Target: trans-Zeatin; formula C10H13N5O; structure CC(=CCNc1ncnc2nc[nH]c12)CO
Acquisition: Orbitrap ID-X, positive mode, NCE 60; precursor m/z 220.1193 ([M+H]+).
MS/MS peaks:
# BIG PEAKS, above 30% of base peak
136.061,43.018
# MID-SIZE PEAKS, 5-30%
148.061,137.045,119.035,67.054
# SMALL PEAKS, below 5%
109.050,94.040,57.070,41.038
